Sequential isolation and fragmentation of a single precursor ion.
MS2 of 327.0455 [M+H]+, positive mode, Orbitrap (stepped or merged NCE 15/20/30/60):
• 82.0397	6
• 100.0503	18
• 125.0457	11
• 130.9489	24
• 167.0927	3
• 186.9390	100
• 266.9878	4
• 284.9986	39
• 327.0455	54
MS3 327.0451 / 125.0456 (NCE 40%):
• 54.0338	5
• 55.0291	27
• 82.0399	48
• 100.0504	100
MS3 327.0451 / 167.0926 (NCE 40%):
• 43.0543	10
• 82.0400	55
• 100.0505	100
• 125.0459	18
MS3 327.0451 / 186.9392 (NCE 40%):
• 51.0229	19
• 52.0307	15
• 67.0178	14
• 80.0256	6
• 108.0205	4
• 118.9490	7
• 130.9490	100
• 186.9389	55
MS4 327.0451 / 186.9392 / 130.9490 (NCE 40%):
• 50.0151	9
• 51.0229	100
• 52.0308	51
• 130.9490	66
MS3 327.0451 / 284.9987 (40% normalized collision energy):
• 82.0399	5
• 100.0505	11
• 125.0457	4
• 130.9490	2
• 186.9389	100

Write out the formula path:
C12H16BrN4O2+, minus C8H11BrO gives C4H5N4O+
C12H16BrN4O2+, minus C5H5BrO gives C7H11N4O+
C12H16BrN4O2+, minus C6H12N4 gives C6H4BrO2+, minus C2O2 gives C4H4Br+
C12H16BrN4O2+, minus C3H6 gives C9H10BrN4O2+
FORMULA: C12H15BrN4O2
SMILES: Cc1cc(Br)oc1C(=O)NCc1nncn1C(C)C
